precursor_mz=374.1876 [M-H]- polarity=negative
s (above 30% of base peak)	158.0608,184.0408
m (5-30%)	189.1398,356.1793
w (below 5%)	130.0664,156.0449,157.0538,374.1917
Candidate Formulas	C23H25N3O2 (+0.5 ppm), C17H30ClF4NO (-0.9 ppm), C12H28ClF2N7O2 (-3.3 ppm), C17H33ClF3NS (-6.8 ppm); 59 CHNOPSFCl formulas within 10 ppm
Formula	C23H25N3O2
Neutral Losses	H2O (water) to 356.1793
Rdbe	13
Smiles	C1CCCCCN1c1cccc(NC(=O)Cc2cc3ccccc3[nH]c2=O)c1
Instrument	Bruker timsTOF Pro 2
Collision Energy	40 eV
Ccs	201.3
